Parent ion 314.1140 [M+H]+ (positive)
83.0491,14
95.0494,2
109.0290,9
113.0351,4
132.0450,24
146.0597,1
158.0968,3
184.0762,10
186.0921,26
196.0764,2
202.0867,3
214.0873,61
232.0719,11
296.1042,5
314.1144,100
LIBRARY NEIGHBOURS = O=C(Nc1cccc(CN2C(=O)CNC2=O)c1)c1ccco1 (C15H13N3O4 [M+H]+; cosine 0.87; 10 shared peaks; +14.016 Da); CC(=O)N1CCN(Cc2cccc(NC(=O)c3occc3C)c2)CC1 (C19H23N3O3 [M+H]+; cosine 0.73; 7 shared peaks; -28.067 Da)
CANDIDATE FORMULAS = C11H18F3N3O2S (-1.5 ppm), C16H15N3O4 (+1.5 ppm), C14H12FN7O (-6.4 ppm); 44 CHNOPSFCl formulas within 10 ppm
FORMULA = C16H15N3O4
RDBE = 11
SMILES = Cc1ccoc1C(=O)Nc1cccc(CN2C(=O)CNC2=O)c1
INSTRUMENT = Bruker timsTOF Pro 2
COLLISION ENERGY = 20 eV
CCS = 169.6
